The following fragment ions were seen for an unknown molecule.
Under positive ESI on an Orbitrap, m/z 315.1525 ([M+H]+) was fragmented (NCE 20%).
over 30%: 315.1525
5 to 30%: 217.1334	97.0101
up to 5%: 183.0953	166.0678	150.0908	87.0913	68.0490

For [M+H]+ the neutral molecule weighs 315.1525 - 1.0073 = 314.1452.
My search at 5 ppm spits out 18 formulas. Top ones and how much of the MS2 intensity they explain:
C18H22N2OS -0.2 ppm, 100%
C8H20F2N8OS +1.1 ppm, 100%
C15H20F2N2O3 +3.3 ppm, 97%
C15H23FN2O2S -3.8 ppm, 100%
C11H19FN8S +4.7 ppm, 82%
Candidate C18H22N2OS preferred (-0.2 ppm, RDBE 9); candidates such as C8H20F2N8OS achieve the same coverage only with more heteroatom kinds.
Fragment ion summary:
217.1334 C13H17N2O+, loss of C5H6S
97.0101 C5H5S+, loss of C13H18N2O
Which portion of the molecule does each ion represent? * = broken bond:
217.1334 *N1CCC(NC(=O)Cc2cccc(C)c2)C1
97.0101 *Cc1ccsc1
Our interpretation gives 2-(3-methylphenyl)-N-{1-[(thiophen-3-yl)methyl]pyrrolidin-3-yl}acetamide (C18H22N2OS): Cc1cccc(CC(=O)NC2CCN(Cc3ccsc3)C2)c1
